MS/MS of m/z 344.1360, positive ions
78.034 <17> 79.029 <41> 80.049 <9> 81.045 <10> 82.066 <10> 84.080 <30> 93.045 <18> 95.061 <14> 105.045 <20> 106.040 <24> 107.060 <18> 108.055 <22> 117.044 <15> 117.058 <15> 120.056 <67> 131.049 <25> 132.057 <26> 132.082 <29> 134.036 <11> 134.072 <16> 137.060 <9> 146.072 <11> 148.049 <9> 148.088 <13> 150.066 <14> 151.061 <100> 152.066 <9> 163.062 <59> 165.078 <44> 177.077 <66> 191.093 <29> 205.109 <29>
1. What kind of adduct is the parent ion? [M+H]+
2. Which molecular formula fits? C16H17N5O4
3. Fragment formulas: 177.077 C8H9N4O+, 165.078 C7H9N4O+, 163.062 C7H7N4O+, 151.061 C6H7N4O+, 120.056 C6H6N3+
4. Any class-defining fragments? 84.080 = tetrahydropyridinium (piperidine type)
5. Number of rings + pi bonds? 11
6. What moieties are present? amide; nitro; benzene ring; piperidine
7. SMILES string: c1(N2CCC(Oc3ccc([N+](=O)[O-])cc3)CC2)ccc(C(N)=O)nn1
8. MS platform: Bruker timsTOF Pro 2
9. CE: 60 eV
10. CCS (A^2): 189.2
